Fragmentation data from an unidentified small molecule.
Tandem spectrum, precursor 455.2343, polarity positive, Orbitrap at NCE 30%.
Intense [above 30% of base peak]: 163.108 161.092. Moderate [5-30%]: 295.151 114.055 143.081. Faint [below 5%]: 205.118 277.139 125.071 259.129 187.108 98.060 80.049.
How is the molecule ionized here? [M+H]+
MONOISOTOPIC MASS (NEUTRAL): 454.2275
Precursor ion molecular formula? C17H35N4O10+
Interpreted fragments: 295.151 C11H23N2O7+; 163.108 C6H15N2O3+; 161.092 C6H13N2O3+; 143.081 C6H11N2O2+; 114.055 C5H8NO2+
What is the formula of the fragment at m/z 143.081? C6H11N2O2+
So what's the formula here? C17H34N4O10
Degree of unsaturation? 3
NP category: Carbohydrates; Polyols
Structure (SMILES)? C1(N)C(OC2C(N)CC(N)C(O)C2OC2OC(CO)C(O)C2O)OC(CN)C(O)C1O
Name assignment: ribostamycin
List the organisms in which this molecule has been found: Streptomyces ribosidificus, Streptomyces fradiae
